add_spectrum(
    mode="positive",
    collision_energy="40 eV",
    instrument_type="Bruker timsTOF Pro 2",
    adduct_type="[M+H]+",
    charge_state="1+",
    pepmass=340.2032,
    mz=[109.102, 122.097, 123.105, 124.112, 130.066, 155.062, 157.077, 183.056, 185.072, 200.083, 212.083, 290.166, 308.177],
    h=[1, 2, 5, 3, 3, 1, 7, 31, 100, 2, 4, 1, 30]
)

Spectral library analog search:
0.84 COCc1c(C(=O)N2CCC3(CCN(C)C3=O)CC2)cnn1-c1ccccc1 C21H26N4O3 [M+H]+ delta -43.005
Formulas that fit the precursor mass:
C15H28F3N3S (+0.9 ppm), C20H25N3O2 (+3.7 ppm), C10H23F2N9O2 (+4.9 ppm); 27 CHNOPSFCl formulas within 10 ppm
Give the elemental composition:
C20H25N3O2
State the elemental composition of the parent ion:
C20H26N3O2+
What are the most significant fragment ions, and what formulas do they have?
308.177 C19H22N3O+, 185.072 C11H9N2O+, 183.056 C11H7N2O+, 157.077 C10H9N2+, 123.105 C8H13N+
Loss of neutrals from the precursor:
CH4O (methanol) to 308.177
Which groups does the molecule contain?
amide; methoxy; benzene ring; piperidine; pyrazole
SMILES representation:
COCc1c(C(=O)N2CCCC3CCCC32)cnn1-c1ccccc1
Library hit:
5-(methoxymethyl)-4-{octahydro-1H-cyclopenta[b]pyridine-1-carbonyl}-1-phenyl-1H-pyrazole
